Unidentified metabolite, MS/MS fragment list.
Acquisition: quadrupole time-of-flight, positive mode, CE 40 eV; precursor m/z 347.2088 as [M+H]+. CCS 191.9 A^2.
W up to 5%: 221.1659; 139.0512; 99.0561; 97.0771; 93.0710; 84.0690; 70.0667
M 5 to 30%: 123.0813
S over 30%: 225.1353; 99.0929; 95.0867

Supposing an [M+H]+ ion, M works out to 347.2088 - 1.0073 = 346.2015 Da.
Against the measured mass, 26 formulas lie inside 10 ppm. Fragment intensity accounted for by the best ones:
C15H27FN4O4 -0.3 ppm, 100%
C11H26N10OS +1.0 ppm, 100%
C16H31N2O4P -1.8 ppm, 100%
C17H31ClN2O3 -2.3 ppm, 100%
C18H26N4O3 +3.0 ppm, 100%
Candidate C18H26N4O3 preferred (+3.0 ppm, RDBE 8); candidates such as C15H27FN4O4 achieve the same coverage only with more heteroatom kinds.
Sub-formulas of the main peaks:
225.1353 C10H17N4O2+, loss of C8H10O
123.0813 C8H11O+, loss of C10H16N4O2
99.0929 C5H11N2+, loss of C13H16N2O3
95.0867 C7H11+, loss of C11H16N4O3
Portions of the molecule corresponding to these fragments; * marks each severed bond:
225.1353 *N1CCN(CC(=O)Nc2cc(C)on2)CC1
123.0813 *C(=O)C1CC2CCC1C2
99.0929 *CN1CCN(*)CC1
95.0867 *C1CC2CCC1C2
Best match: Cc1cc(NC(=O)CN2CCN(C(=O)C3CC4CCC3C4)CC2)no1 [C18H26N4O3]
